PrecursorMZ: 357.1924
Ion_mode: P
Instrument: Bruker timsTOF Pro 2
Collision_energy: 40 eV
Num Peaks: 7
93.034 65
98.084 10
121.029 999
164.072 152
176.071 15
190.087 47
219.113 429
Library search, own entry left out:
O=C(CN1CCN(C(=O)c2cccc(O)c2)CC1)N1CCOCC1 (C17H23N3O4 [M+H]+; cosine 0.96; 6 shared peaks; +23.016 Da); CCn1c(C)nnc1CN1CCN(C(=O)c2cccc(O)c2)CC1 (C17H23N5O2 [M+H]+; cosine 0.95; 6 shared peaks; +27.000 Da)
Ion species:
[M+H]+
State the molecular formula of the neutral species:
C19H24N4O3
Q: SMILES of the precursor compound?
O=C(c1cccc(O)c1)N1CCN(Cc2nc(C3CCCC3)no2)CC1
Identity:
3-{4-[(3-cyclopentyl-1,2,4-oxadiazol-5-yl)methyl]piperazine-1-carbonyl}phenol
